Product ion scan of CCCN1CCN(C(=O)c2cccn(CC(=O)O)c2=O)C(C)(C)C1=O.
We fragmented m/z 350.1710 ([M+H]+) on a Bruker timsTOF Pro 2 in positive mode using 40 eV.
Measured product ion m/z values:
86.097;13%
112.077;22%
123.009;32%
133.040;10%
154.124;65%
180.030;100%
223.072;48%
264.135;11%
